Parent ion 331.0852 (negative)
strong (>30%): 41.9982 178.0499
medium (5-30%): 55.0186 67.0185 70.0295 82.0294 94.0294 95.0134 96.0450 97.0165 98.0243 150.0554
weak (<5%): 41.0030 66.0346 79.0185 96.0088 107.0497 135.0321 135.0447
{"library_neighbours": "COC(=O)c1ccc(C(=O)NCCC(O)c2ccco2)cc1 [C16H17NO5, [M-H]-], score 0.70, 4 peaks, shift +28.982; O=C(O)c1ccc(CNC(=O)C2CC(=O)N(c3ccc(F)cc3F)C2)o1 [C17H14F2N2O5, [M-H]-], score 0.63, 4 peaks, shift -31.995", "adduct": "[M-H]-", "neutral_mass": "332.0928", "formula": "C17H17ClN2O3", "name": "1-(3-chloro-4-methylphenyl)-N-(furan-2-ylmethyl)-5-oxopyrrolidine-3-carboxamide", "smiles": "Cc1ccc(N2CC(C(=O)NCc3ccco3)CC2=O)cc1Cl", "instrument": "Orbitrap ID-X, MSn scans merged into one pseudo-MS2", "collision_energy": "merged NCE 15/20/40/60"}
